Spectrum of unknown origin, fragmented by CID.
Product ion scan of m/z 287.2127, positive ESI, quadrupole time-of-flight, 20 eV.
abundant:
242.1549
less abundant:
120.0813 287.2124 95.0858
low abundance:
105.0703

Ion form [M+H]+; neutral M computed as 287.2127 - 1.0073 = 286.2054.
Tolerance 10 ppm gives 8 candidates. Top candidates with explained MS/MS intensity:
C18H26N2O +3.2 ppm, 100%
C8H24F2N8O +4.6 ppm, 74%
C11H23FN8 +8.6 ppm, 26%
Final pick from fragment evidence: C18H26N2O, at +3.2 ppm, RDBE 7.
What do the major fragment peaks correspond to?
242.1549 C16H20NO+, loss of dimethylamine or ethylamine (C2H7N)
120.0813 C8H10N+, loss of C10H17NO
105.0703 C8H9+, loss of C10H18N2O
95.0858 C7H11+, loss of C11H16N2O
Cleaved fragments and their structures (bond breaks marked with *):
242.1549 *Cc1ccc(CNC(=O)C2CCC3CC3C2)cc1
105.0703 *Cc1ccc(C*)cc1
95.0858 *C1CCC2CC2C1
Identification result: N-({4-[(dimethylamino)methyl]phenyl}methyl)bicyclo[4.1.0]heptane-3-carboxamide (C18H26N2O) with SMILES CN(C)Cc1ccc(CNC(=O)C2CCC3CC3C2)cc1.
